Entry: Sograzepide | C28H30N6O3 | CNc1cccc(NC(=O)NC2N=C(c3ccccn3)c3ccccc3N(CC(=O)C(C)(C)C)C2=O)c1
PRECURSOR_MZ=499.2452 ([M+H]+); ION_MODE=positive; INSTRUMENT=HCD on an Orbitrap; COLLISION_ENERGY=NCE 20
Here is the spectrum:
peak_mz:351.1816; y:100 | peak_mz:334.1552; y:45 | peak_mz:306.1604; y:9 | peak_mz:230.1172; y:4
